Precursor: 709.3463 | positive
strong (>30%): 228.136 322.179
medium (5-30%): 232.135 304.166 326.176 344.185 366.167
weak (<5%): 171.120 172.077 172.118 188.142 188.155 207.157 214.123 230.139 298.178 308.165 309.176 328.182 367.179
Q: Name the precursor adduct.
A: [2M+Na]+
Q: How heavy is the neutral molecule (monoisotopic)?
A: 343.1784
Q: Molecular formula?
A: C20H25NO4
Q: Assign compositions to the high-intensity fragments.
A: 366.167 C20H25NNaO4+; 326.176 C20H24NO3+; 304.166 C19H23NNaO+; 232.135 C14H18NO2+; 228.136 C13H19NNaO+
Q: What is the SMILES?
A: O=C(O)C1(C(=O)N2CCCC(CO)(Cc3ccccc3)C2)CC=CC1
Q: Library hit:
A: 1-[3-benzyl-3-(hydroxymethyl)piperidine-1-carbonyl]cyclopent-3-ene-1-carboxylic acid
Q: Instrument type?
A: Bruker timsTOF Pro 2
Q: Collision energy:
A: 60 eV
Q: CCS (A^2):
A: 255.7
